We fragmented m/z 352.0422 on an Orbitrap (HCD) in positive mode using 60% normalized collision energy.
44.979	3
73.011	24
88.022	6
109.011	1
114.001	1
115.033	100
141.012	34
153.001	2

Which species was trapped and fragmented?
[M+H]+
Theoretical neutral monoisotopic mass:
351.0347
Formulas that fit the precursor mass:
C14H13N3O4S2 (+0.5 ppm), C9H20Cl2N3O3PS (+2.6 ppm), C16H15Cl2N3S (-4.1 ppm), C13H8F2N5O3P (+4.7 ppm); 59 CHNOPSFCl formulas within 5 ppm
Assigned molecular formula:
C14H13N3O4S2
What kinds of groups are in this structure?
amide, sulfonamide, benzene ring, thiazole
Propose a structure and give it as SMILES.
Cc1cnc(NC(=O)C2=C(O)c3ccccc3S(=O)(=O)N2C)s1
Any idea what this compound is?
meloxicam
